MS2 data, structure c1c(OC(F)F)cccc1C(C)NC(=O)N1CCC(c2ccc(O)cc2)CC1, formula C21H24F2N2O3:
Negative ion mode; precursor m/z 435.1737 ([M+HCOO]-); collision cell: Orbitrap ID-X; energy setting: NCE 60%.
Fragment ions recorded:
major [> 30 %]: 44.9977 176.1073 | moderate [5–30 %]: 132.0574 | minor [≤ 5 %]: 119.0496 162.0561
